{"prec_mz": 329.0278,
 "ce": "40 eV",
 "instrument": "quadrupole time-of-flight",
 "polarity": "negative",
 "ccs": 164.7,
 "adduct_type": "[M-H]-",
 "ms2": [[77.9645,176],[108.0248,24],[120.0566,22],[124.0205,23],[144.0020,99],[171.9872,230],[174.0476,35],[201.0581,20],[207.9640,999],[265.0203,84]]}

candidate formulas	C12H12ClFN4O2S (-0.8 ppm), C9H10ClF3N4O4 (+2.5 ppm), C13H13ClFN2O3P (+4.4 ppm), C12H15ClN4OS2 (-7.6 ppm), C9H16ClN2O7P (-10.0 ppm); 111 CHNOPSFCl formulas within 10 ppm
formula	C12H12ClFN4O2S
precursor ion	C12H11ClFN4O2S-
rdbe	8
smiles	O=S(=O)(NC1(c2nnc[nH]2)CCC1)c1ccc(F)cc1Cl
